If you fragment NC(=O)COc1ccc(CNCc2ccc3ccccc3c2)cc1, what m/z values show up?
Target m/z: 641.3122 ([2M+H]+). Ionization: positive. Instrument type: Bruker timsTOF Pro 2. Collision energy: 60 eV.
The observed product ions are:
164.0717 [100](C9H10NO2+)  107.0505 [47](C7H7O+)  138.0929 [6](C8H12NO+)  231.1159 [3](C18H15+)  141.0692 [3](C11H9+)
